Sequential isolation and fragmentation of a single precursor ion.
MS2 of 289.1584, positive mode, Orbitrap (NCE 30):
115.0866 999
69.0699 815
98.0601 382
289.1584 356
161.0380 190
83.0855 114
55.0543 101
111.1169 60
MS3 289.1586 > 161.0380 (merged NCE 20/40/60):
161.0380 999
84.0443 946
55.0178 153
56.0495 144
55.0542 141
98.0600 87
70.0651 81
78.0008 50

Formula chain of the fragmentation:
C13H25N2O3S+ -(C8H16O)-> C5H9N2O2S+
Adduct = [M+H]+
Formula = C13H24N2O3S
Smiles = C1CCCC(CCS(=O)(=O)NCC2CNC(=O)C2)C1
